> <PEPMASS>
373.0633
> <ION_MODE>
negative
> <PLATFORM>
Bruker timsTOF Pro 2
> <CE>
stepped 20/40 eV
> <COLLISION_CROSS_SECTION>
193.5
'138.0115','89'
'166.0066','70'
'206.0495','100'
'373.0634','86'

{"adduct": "[M-H]-", "formula": "C18H16Cl2N4O", "fragments": "206.0495 C10H9ClN3-; 166.0066 C8H5ClNO-; 138.0115 C7H5ClN-", "smiles": "Cc1cc(C)n(-c2ccc(Cl)c(C(=O)NCc3ccc(Cl)cc3)n2)n1", "name": "3-chloro-N-[(4-chlorophenyl)methyl]-6-(3,5-dimethyl-1H-pyrazol-1-yl)pyridine-2-carboxamide"}
